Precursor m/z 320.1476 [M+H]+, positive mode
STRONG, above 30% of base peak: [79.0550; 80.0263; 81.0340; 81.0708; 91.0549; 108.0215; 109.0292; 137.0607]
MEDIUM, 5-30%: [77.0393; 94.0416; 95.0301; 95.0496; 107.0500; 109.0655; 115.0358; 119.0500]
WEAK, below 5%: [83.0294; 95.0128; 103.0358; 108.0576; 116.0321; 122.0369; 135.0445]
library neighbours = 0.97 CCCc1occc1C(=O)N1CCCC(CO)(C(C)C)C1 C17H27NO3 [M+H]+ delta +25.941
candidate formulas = C8H20F3N7OS (+0.3 ppm), C15H20F3NO3 (+2.5 ppm), C12H25Cl2F2N3 (+3.0 ppm), C10H21ClF3N5O (+5.2 ppm), C8H23F2N7S2 (-6.6 ppm); 37 CHNOPSFCl formulas within 10 ppm
formula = C15H20F3NO3
smiles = CCCc1occc1C(=O)N1CCC(OC)(C(F)(F)F)CC1
instrument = Bruker timsTOF Pro 2
collision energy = 60 eV
ccs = 167.4
